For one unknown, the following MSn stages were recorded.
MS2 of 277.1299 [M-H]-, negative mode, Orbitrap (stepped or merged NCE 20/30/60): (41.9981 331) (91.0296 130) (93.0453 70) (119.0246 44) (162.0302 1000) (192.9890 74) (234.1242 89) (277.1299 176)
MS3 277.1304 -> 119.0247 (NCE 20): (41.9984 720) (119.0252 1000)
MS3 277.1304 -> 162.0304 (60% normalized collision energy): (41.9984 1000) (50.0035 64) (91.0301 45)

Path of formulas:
C13H17N4O3- -(C7H14N2O2)-> C6H3N2O-
C13H17N4O3- -(C6H13NO)-> C7H4N3O2-
1. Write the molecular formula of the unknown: C13H18N4O3
2. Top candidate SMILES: CN(CC1CCOC1)C(=O)Nc1cccc(C(N)=O)n1
